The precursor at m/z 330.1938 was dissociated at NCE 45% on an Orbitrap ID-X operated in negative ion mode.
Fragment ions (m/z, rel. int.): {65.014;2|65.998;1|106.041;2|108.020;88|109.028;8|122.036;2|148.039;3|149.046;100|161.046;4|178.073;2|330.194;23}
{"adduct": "[M-H]-", "formula": "C17H25N5O2", "smiles": "CC(C)C1CCC(C(=O)NCCc2nnc3c(=O)[nH]ccn23)CC1"}
